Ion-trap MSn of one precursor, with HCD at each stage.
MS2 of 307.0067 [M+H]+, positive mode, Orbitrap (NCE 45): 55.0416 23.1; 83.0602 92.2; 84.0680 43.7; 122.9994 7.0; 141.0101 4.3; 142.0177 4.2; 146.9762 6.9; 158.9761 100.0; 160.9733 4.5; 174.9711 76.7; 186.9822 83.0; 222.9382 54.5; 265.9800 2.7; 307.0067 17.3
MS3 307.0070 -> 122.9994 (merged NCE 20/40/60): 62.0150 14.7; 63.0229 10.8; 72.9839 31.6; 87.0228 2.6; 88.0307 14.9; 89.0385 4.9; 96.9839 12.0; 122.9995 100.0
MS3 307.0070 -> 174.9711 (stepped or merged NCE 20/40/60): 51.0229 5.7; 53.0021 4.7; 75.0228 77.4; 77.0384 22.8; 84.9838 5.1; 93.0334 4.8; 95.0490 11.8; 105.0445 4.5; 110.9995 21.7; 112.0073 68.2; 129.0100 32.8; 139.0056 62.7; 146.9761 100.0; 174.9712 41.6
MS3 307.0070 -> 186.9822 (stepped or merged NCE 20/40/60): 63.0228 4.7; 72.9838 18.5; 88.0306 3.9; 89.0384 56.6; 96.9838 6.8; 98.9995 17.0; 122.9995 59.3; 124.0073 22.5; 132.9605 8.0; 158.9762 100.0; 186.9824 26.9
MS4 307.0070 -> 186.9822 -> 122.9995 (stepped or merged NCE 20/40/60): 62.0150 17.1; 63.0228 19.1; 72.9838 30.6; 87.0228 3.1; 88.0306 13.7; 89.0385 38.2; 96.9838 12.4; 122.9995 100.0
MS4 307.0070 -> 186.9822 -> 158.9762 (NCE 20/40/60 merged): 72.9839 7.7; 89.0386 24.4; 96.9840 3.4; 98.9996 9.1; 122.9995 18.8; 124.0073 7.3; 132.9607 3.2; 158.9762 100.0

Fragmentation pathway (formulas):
C11H13Cl2N2O2S+ -(C4H9ClN2O2S)-> C7H4Cl+
Determine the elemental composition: C11H12Cl2N2O2S
Structure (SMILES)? CC1=NCCN1S(=O)(=O)c1cc(C)c(Cl)cc1Cl
